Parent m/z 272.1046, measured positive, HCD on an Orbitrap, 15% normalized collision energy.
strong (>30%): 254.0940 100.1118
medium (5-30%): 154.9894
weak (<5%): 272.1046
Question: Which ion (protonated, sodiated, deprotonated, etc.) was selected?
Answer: [M+H]+
Question: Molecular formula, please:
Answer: C13H18ClNO3
Question: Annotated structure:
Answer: CCN(CC(C)(C)O)C(=O)c1cc(Cl)ccc1O
